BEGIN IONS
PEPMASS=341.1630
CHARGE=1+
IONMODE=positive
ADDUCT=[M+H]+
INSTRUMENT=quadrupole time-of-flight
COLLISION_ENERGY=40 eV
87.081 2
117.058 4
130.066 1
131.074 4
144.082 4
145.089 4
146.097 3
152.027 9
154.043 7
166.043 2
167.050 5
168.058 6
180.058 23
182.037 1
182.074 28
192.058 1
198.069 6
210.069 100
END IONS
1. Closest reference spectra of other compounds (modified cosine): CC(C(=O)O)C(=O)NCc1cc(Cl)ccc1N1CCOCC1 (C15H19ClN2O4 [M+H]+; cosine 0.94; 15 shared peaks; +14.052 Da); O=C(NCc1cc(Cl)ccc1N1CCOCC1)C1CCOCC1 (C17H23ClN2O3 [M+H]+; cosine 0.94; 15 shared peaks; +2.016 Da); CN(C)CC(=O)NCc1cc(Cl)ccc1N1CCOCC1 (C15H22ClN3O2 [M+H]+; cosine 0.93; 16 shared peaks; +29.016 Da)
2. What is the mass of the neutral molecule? 340.1554
3. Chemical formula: C17H25ClN2O3
4. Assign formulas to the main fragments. 210.069 C11H13ClNO+; 182.074 C10H13ClN+; 180.058 C10H11ClN+
5. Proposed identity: N-{[5-chloro-2-(morpholin-4-yl)phenyl]methyl}-2-hydroxy-2,3-dimethylbutanamide
6. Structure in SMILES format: CC(C)C(C)(O)C(=O)NCc1cc(Cl)ccc1N1CCOCC1
